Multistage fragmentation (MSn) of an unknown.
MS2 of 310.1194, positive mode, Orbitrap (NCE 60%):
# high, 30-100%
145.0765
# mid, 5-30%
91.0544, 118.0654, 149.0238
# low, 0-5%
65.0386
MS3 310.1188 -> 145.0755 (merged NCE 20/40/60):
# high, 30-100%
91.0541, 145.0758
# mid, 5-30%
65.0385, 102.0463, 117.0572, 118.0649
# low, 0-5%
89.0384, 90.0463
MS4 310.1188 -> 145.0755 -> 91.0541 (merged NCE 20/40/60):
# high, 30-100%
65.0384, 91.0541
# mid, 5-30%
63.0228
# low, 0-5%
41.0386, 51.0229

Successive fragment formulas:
C17H16N3O3+ -(C8H7NO3)-> C9H9N2+ -(C2H2N2)-> C7H7+
adduct: [M+H]+
formula: C17H15N3O3
smiles: c1c(C(=O)NCc2nn(C)c3ccccc23)ccc2c1OCO2
